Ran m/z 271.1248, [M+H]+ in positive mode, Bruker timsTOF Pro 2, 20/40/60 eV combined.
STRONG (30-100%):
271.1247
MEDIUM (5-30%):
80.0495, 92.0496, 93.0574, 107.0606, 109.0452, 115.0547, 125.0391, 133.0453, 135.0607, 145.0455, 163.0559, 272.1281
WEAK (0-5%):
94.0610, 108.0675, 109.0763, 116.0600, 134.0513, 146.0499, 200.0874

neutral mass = 270.1168
precursor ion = C16H16FN2O+
fragments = 145.0455 C10H6F+; 135.0607 C9H8F+; 133.0453 C9H6F+; 115.0547 C9H7+; 109.0452 C7H6F+; 107.0606 C6H7N2+; 93.0574 C6H7N+; 80.0495 C5H6N+
diagnostic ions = 109.0452 = fluorobenzyl
formula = C16H15FN2O
rdbe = 10
groups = amide, benzene ring, pyridine, aryl fluoride
smiles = O=C(NCc1ccncc1)C1CC1c1ccccc1F
